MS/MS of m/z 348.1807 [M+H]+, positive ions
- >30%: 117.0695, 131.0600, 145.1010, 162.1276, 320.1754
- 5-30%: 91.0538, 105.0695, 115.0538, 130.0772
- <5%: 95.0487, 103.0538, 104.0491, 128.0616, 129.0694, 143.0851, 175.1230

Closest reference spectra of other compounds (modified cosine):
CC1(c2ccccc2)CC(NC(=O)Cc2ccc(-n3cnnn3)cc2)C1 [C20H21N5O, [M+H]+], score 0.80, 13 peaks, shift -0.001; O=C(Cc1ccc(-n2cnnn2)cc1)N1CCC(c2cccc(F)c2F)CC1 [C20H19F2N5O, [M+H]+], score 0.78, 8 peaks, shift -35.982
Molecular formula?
C20H21N5O
RDBE:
13
What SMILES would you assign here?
CCC1c2ccccc2CCN1C(=O)Cc1ccc(-n2cnnn2)cc1
Instrument:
Orbitrap ID-X
Collision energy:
merged NCE 15/20/60
